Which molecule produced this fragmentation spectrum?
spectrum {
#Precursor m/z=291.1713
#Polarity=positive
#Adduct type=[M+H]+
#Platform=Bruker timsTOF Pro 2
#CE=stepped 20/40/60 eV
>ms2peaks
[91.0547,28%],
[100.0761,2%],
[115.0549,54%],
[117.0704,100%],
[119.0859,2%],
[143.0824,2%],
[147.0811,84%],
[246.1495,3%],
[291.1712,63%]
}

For [M+H]+ the neutral molecule weighs 291.1713 - 1.0073 = 290.1640.
Tolerance 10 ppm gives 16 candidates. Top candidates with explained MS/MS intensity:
C9H22N8OS +1.0 ppm, 13%
C16H22N2O3 +3.4 ppm, 100%
C14H19FN6 -5.2 ppm, 67%
C10H23N6O2P +6.9 ppm, 14%
C9H19FN8O2 +8.7 ppm, 44%
Only C16H22N2O3 explains m/z 246.1495, assigning it to C15H20NO2+; C14H19FN6 does not.
In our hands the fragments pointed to C16H22N2O3: +3.4 ppm, RDBE 7.
Product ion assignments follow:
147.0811 C10H11O+, loss of C6H12N2O2
117.0704 C9H9+, loss of C7H14N2O3
115.0549 C9H7+, loss of C7H16N2O3
91.0547 C7H7+, loss of C9H16N2O3; benzyl/tropylium
Which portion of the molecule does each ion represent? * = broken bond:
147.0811 *Cc1cccc2c1CCOC2
Final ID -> CC1CN(Cc2cccc3c2CCOC3)CC(C(N)=O)O1 | C16H22N2O3
